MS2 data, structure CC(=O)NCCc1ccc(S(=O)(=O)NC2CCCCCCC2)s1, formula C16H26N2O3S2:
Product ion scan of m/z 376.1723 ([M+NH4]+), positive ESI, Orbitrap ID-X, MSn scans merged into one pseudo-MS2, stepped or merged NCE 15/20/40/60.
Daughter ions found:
strong (>30%): 65.0385 [C5H5+], 93.0573, 97.0106 [C5H5S+], 99.0263 [C5H7S+], 109.0106 [C6H5S+], 125.0055, 126.0372 [C6H8NS+], 168.0479 [C8H10NOS+], 172.9727 [C6H5O2S2+], 249.0362 [C8H13N2O3S2+]
medium (5-30%): 69.0697 [C5H9+], 111.0263 [C6H7S+], 111.1168 [C8H15+], 170.0635 [C8H12NOS+], 171.9887 [C6H6NOS2+], 250.0204
